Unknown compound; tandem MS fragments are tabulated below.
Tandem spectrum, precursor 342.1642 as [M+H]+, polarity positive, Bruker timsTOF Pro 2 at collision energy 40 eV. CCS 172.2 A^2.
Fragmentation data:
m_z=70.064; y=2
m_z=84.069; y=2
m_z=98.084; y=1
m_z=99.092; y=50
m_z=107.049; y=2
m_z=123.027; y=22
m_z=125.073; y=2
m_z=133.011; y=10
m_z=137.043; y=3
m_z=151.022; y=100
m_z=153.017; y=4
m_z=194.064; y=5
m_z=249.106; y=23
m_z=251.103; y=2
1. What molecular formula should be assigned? C19H23N3OS
2. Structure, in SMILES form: O=C(C1CC1c1ccsc1)N1CCN(CCc2ccncc2)CC1
3. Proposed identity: rac-1-[2-(pyridin-4-yl)ethyl]-4-[(1R,2R)-2-(thiophen-3-yl)cyclopropanecarbonyl]piperazine
